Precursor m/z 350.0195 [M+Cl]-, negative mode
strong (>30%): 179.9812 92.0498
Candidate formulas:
C9H12F3N3O4S (+0.1 ppm), C15H13N3OS2 (+0.3 ppm), C11H10FN3O7 (-0.6 ppm), C8H10F4N5O2P (-2.3 ppm), C10H8F3N7S (-4.1 ppm); 34 CHNOPSFCl formulas within 5 ppm
What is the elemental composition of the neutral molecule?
C15H13N3OS2
Looking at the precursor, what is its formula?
C15H13ClN3OS2-
Resolved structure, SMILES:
O=C(CSCc1ccc2nsnc2c1)Nc1ccccc1
MS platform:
Orbitrap ID-X
CE:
NCE 60
